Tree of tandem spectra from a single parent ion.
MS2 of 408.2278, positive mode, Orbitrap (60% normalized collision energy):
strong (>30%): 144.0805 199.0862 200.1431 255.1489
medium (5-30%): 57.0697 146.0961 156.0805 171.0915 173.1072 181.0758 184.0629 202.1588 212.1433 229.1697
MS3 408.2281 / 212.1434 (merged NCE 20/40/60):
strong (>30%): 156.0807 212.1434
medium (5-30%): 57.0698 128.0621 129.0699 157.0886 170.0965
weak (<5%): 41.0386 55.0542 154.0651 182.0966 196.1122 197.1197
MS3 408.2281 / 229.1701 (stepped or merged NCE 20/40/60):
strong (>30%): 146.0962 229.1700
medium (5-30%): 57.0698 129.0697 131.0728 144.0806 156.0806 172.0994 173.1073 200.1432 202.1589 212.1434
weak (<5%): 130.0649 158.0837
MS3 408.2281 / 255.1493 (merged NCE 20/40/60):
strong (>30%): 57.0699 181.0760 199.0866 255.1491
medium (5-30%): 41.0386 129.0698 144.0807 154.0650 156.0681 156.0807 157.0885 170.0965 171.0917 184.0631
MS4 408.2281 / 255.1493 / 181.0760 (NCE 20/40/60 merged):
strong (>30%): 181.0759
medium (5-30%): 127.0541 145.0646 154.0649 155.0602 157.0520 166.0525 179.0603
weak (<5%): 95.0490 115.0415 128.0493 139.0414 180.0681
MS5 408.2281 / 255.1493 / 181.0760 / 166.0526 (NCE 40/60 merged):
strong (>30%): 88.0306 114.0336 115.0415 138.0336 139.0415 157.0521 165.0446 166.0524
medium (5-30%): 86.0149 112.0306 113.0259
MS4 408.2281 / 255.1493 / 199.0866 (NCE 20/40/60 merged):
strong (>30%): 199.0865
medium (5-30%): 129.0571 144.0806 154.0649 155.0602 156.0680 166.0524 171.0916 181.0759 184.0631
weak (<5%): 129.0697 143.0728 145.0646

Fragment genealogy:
C24H30N3O3+, minus C9H12N2O3 gives C15H18N+
C24H30N3O3+, minus C9H9NO3 gives C15H21N2+
C24H30N3O3+, minus C8H11NO2 gives C16H19N2O+, minus C4H10O gives C12H9N2+, minus CH3 gives C11H6N2+
C24H30N3O3+, minus C8H11NO2 gives C16H19N2O+, minus C4H8 gives C12H11N2O+
ADDUCT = [M+H]+
FORMULA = C24H29N3O3
SMILES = C1c2cccc3c2c(cn3CC(C)C)CCN1C(=O)Nc1cc(OC)ccc1OC
